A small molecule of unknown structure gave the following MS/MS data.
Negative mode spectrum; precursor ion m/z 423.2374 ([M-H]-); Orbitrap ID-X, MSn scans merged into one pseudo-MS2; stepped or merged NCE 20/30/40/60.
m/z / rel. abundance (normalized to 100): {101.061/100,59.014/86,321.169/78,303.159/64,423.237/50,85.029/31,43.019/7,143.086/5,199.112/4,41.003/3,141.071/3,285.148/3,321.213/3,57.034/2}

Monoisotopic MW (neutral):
424.2461
Ion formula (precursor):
C23H35O7-
Determine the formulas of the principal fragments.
321.169 C18H25O5-; 303.159 C18H23O4-; 199.112 C14H15O-; 143.086 C11H11-; 101.061 C5H9O2-; 85.029 C4H5O2-; 59.014 C2H3O2-; 43.019 C2H3O-
Label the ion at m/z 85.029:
C4H5O2-
Neutral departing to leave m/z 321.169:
C5H10O2
Are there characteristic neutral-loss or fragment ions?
59.014 = acetate or sugar cross-ring ion
Formula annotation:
C23H36O7
Ring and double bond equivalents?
6
Classification:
Organic acids and derivatives > Hydroxy acids and derivatives > Medium-chain hydroxy acids and derivatives
Which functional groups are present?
carboxylic acid, ester, alcohol
Any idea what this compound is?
pravastatin
In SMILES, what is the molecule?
CCC(C)C(=O)OC1CC(O)C=C2C=CC(C)C(CCC(O)CC(O)CC(=O)O)C21
